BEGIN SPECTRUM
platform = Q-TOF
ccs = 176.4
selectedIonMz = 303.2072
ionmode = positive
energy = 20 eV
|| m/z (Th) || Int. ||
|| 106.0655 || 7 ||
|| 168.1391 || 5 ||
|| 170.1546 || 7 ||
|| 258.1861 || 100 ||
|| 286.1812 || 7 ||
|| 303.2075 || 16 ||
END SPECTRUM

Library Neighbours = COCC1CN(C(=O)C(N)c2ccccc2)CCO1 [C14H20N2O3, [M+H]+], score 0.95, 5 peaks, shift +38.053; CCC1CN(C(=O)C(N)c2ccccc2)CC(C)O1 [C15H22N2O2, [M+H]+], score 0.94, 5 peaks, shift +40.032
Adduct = [M+H]+
Formula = C18H26N2O2
Precursor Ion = C18H27N2O2+
Fragments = 286.1812 C18H24NO2+; 258.1861 C17H24NO+; 170.1546 C10H20NO+; 168.1391 C10H18NO+; 106.0655 C7H8N+
Smiles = NC(C(=O)N1CCC(C2CCOCC2)CC1)c1ccccc1
